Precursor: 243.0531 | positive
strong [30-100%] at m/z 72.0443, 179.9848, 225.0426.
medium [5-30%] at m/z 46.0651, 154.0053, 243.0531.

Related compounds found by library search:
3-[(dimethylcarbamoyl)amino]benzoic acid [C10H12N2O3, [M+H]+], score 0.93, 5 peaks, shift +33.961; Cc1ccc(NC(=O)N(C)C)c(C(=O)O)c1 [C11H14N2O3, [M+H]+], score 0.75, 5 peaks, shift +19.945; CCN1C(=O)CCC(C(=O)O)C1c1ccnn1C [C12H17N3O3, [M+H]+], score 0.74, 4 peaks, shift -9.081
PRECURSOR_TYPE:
[M+H]+
Write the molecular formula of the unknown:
C10H11ClN2O3
Which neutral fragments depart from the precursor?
H2O (water) to 225.0426
Annotated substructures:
carboxylic acid; urea; benzene ring; aryl chloride
Structure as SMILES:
CN(C)C(=O)Nc1ccc(Cl)c(C(=O)O)c1
Instrument:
Orbitrap ID-X
Which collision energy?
20% (normalized)
